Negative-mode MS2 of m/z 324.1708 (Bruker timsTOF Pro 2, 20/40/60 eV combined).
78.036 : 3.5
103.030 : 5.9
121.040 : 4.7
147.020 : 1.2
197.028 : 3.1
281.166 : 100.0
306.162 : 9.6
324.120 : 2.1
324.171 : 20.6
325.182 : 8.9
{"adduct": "[M-H]-", "candidate_formulas": "C19H23N3O2 (-2.9 ppm), C18H28ClNO2 (-8.6 ppm), C13H25F2N3O4 (-10.0 ppm); 26 CHNOPSFCl formulas within 10 ppm", "formula": "C19H23N3O2", "fragments": "306.162 C19H20N3O-, 281.166 C18H21N2O-, 121.040 C6H5N2O-, 103.030 C6H3N2-, 78.036 C5H4N-", "neutral_losses": "H2O (water) to 306.162; CHNO (isocyanic acid) to 281.166", "groups": "amide, benzene ring, pyridine", "name": "N3-[2-(4-ethylphenyl)-2-methylpropyl]pyridine-2,3-dicarboxamide", "smiles": "n1cccc(C(=O)NCC(C)(C)c2ccc(CC)cc2)c1C(N)=O"}
